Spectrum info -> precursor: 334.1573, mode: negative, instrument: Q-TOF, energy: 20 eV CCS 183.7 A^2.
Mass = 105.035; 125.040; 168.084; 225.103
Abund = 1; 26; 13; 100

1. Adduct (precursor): [M-H]-
2. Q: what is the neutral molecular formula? C17H22FN3O3
3. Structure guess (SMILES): COc1ccc(C(C)NC(=O)N(C)Cc2c(C)noc2C)cc1F
